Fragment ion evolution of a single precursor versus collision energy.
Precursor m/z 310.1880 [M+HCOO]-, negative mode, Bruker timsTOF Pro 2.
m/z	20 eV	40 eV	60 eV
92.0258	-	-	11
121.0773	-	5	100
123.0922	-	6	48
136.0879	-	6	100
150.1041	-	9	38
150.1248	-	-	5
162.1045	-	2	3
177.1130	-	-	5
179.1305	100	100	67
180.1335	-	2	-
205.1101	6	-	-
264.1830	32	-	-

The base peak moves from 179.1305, C9H15N4-, at the lowest energy to 121.0773, C7H9N2-, at the highest.
Question: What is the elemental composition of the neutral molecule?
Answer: C13H23N5O
Question: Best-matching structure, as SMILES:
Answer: CC(C)NC(=O)NCCNc1ccnc(C(C)C)n1
